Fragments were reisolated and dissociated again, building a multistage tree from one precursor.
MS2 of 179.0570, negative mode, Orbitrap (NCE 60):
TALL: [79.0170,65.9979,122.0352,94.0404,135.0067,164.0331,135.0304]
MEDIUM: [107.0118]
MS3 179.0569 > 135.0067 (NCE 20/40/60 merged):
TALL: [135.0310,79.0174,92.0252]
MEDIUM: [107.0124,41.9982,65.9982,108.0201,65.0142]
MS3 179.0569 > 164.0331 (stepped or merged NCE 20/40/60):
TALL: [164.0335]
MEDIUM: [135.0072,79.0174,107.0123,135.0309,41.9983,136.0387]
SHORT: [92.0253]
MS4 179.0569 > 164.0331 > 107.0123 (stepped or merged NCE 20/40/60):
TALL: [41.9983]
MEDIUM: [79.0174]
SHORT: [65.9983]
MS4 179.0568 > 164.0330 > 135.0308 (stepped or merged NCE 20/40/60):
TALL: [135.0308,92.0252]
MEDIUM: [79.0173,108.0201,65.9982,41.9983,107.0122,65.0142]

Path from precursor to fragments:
C7H7N4O2- -(C2H6N)-> C5HN3O2-
C7H7N4O2- -(CH3)-> C6H4N4O2- -(C2H3NO)-> C4HN3O-
C7H7N4O2- -(CH3)-> C6H4N4O2- -(CHO)-> C5H3N4O-
Adduct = [M-H]-
Formula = C7H8N4O2
Class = Organoheterocyclic compounds > Imidazopyrimidines > Purines and purine derivatives
Np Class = Alkaloids / Pseudoalkaloids
Smiles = c1nc2c([nH]1)c(=O)n(C)c(=O)n2C
Name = theophylline
